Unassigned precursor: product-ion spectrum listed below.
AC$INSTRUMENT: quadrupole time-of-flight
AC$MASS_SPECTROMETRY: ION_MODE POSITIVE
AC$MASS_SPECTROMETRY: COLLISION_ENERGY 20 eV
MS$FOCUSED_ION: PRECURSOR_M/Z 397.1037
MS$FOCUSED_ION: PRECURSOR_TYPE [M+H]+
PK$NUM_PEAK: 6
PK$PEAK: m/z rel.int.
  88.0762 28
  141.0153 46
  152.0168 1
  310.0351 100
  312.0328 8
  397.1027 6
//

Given [M+H]+, one obtains M = 397.1037 - 1.0073 = 396.0964 Da.
Candidate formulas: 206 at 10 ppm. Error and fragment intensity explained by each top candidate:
C13H16N8O5S 0.0 ppm, 96%
C21H20N2O2S2 -0.5 ppm, 96%
C18H18F2N2O4S +2.2 ppm, 96%
The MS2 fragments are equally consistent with C18H18F2N2O4S and with C13H16N8O5S; C18H18F2N2O4S is the formula (+2.2 ppm, RDBE 10).
Assigned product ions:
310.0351 C14H10F2NO3S+, loss of morpholine (C4H9NO)
141.0153 C7H3F2O+, loss of C11H16N2O3S
88.0762 C4H10NO+, loss of C14H9F2NO3S
Which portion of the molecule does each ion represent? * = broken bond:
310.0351 *S(=O)(=O)c1ccccc1CNC(=O)c1cc(F)cc(F)c1
141.0153 *C(=O)c1cc(F)cc(F)c1
88.0762 *N1CCOCC1
Which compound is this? 3,5-difluoro-N-{[2-(morpholine-4-sulfonyl)phenyl]methyl}benzamide, C18H18F2N2O4S, SMILES O=C(NCc1ccccc1S(=O)(=O)N1CCOCC1)c1cc(F)cc(F)c1.
